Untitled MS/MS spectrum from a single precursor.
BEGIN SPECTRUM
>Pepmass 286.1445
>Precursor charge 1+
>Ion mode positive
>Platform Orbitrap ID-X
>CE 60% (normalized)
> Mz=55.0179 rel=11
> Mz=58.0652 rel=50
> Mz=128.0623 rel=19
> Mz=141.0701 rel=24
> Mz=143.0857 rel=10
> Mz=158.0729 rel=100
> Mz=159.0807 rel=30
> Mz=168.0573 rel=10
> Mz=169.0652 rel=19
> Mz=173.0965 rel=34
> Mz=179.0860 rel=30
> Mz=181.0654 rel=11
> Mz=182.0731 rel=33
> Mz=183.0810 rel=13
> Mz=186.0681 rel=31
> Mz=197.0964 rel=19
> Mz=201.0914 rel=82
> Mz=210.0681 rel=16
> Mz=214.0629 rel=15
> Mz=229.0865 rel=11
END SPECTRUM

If [M+H]+ is correct, the neutral compound is 286.1445 - 1.0073 = 285.1372 Da.
Formula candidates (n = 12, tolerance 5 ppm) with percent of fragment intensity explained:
C9H21ClFN5O2 +1.6 ppm, 35%
C8H21FN5O3P +2.2 ppm, 63%
C17H19NO3 +2.6 ppm, 100%
C7H20FN7O2S -3.9 ppm, 24%
C7H17F2N7O3 +4.0 ppm, 60%
Consensus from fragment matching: C17H19NO3 (+2.6 ppm error, RDBE 9).
Peak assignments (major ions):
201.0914 C13H13O2+, loss of C4H7NO
186.0681 C12H10O2+, loss of C5H10NO
182.0731 C13H10O+, loss of C4H10NO2
179.0860 C14H11+, loss of C3H9NO3
173.0965 C12H13O+, loss of C5H7NO2
159.0807 C11H11O+, loss of C6H9NO2
158.0729 C11H10O+, loss of C6H10NO2
141.0701 C11H9+, loss of C6H11NO3
58.0652 C3H8N+, loss of C14H12O3
Our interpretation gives Galanthaminone (C17H19NO3): COc1ccc2c3c1OC1CC(=O)C=CC31CCN(C)C2
State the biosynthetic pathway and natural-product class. Alkaloids; Tyrosine alkaloids; Amarylidaceae alkaloids
Typical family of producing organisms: Amaryllidaceae
